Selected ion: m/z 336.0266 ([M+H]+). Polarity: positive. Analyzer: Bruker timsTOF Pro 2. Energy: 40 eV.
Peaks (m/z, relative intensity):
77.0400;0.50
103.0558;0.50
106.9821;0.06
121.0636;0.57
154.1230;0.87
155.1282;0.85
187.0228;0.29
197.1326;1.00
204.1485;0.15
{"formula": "C11H8F3N3O4S", "smiles": "O=C(O)c1cc(NS(=O)(=O)c2cn[nH]c2)cc(C(F)(F)F)c1"}
